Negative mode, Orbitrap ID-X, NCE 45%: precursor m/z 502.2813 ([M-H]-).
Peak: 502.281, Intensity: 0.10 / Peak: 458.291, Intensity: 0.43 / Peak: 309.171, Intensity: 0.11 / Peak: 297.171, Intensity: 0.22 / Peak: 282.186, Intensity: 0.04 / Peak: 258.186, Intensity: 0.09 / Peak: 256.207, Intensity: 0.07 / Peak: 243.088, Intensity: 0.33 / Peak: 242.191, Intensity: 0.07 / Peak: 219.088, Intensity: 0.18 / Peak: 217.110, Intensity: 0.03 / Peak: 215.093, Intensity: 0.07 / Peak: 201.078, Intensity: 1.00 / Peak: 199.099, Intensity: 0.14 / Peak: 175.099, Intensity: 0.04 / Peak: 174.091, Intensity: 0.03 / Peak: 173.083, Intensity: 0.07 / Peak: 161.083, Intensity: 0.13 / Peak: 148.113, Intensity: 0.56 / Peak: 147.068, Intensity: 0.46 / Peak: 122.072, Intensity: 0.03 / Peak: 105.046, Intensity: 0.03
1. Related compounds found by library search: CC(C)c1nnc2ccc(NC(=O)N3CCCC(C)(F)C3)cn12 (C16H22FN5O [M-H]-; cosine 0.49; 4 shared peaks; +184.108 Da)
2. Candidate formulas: C27H39F2N5S (-1.7 ppm), C22H42FN7OS2 (+1.9 ppm), C29H37N5O3 (-2.1 ppm); 66 CHNOPSFCl formulas within 5 ppm
3. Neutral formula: C29H37N5O3
4. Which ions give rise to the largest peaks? 458.291 C28H36N5O-, 297.171 C17H21N4O-, 243.088 C12H11N4O2-, 219.088 C10H11N4O2-, 201.078 C10H9N4O-, 199.099 C11H11N4-, 148.113 C10H14N-, 147.068 C7H7N4-
5. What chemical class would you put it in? Organoheterocyclic compounds / Triazolopyrimidines
6. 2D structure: CCc1cc(CCC2(C3CCCC3)CC(O)=C(Cc3nc4nc(C)cc(C)n4n3)C(=O)O2)cc(CC)n1
7. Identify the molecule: Filibuvir
